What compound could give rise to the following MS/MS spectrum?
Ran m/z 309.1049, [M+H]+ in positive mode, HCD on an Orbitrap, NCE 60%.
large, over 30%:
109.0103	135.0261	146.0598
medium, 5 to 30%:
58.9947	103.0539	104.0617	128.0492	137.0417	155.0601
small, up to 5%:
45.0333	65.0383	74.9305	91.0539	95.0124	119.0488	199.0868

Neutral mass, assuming [M+H]+: 309.1049 - 1.0073 = 308.0976 Da.
29 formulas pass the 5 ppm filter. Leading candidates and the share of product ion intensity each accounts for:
C8H14F2N8OS -1.0 ppm, 98%
C13H16F4N2S +1.9 ppm, 76%
C18H16N2OS -2.3 ppm, 98%
C11H13FN8S +2.7 ppm, 83%
Rather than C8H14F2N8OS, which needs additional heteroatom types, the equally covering C18H16N2OS is selected (-2.3 ppm, RDBE 12).
Observed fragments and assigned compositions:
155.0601 C10H7N2+, loss of C8H10OS
137.0417 C8H9S+, loss of C10H8N2O
135.0261 C8H7S+, loss of C10H10N2O
128.0492 C9H6N+, loss of C9H11NOS
109.0103 C6H5S+, loss of C12H12N2O
58.9947 C2H3S+, loss of C16H14N2O
Structure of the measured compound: N-[2-(Phenylsulfanyl)ethyl]-2-quinolinecarboxamide, C18H16N2OS, O=C(NCCSc1ccccc1)c1ccc2ccccc2n1.
